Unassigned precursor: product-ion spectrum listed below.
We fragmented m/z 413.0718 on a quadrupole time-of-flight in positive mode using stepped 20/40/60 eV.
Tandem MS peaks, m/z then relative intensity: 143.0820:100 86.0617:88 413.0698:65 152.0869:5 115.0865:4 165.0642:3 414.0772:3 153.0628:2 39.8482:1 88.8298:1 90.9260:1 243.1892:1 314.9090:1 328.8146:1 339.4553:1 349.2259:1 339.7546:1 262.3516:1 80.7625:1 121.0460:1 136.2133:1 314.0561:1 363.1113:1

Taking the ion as [M+Na]+, the neutral mass is 413.0718 - 22.9892 = 390.0826 Da.
Candidates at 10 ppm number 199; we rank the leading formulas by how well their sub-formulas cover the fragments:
C17H15F5N2OS +0.1 ppm, 92%
C19H13F3N2O4 -0.4 ppm, 92%
C9H11F5N8O4 +0.6 ppm, 92%
C14H14ClF3N6O2 +1.8 ppm, 92%
The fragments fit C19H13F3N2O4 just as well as C14H14ClF3N6O2, but the true formula is C14H14ClF3N6O2 (+1.8 ppm, RDBE 9).
Annotated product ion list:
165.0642 C6H10N2NaO2+, loss of C8H4ClF3N4
143.0820 C6H11N2O2+, loss of C8H3ClF3N4Na
115.0865 C5H11N2O+, loss of C9H3ClF3N4NaO
86.0617 C4H8NO+, loss of C10H6ClF3N5NaO
Substructure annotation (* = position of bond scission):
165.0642 *CN1CC(O)CC1C(N)=O
143.0820 *CN1CC(O)CC1C(N)=O
115.0865 *C1CC(C(N)=O)N(*)C1
86.0617 *C1CC(O)CN1*
All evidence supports C14H14ClF3N6O2 with the connectivity NC(=O)C1CC(O)CN1Cc1nnnn1-c1ccc(Cl)cc1C(F)(F)F.
